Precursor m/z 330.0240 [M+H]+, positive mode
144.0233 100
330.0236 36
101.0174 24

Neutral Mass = 329.0156
Formula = C13H13Cl2N3OS
Fragments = 144.0233 C4H6N3OS+, 101.0174 C3H5N2S+
Smiles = Cc1nnsc1C(=O)NC(C)(C)c1ccc(Cl)c(Cl)c1
Instrument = Bruker timsTOF Pro 2
Collision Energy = 20 eV
Ccs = 177.4
